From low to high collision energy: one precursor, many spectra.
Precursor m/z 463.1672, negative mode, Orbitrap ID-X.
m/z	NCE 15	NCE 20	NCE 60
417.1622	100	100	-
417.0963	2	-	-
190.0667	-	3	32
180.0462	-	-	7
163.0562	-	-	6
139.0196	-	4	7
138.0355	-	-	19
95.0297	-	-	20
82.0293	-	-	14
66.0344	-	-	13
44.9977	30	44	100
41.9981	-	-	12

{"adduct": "[M+HCOO]-", "formula": "C25H23FN2O3", "smiles": "O=C(NCc1ccc(-c2ccccc2)cc1)C1CC(O)CN1C(=O)c1ccc(F)cc1"}
